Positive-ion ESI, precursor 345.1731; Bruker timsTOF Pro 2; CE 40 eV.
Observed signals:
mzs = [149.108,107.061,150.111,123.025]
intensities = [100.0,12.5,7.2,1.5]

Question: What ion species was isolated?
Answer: [M+H]+
Question: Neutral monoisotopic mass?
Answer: 344.1649
Question: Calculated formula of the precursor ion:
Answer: C18H22FN4O2+
Question: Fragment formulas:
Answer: 149.108 C9H13N2+
Question: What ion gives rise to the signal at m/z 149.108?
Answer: C9H13N2+
Question: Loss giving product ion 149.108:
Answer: C9H9FN2O2
Question: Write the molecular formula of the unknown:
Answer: C18H21FN4O2
Question: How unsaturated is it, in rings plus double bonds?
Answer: 10
Question: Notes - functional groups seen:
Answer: amide; benzene ring; pyrazole; aryl fluoride
Question: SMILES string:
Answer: c12cc(C(C)NC(=O)CNC(=O)c3ccc(F)cc3)nn1CCCC2
Question: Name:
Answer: 2-[(4-fluorophenyl)formamido]-N-(1-{4H,5H,6H,7H-pyrazolo[1,5-a]pyridin-2-yl}ethyl)acetamide
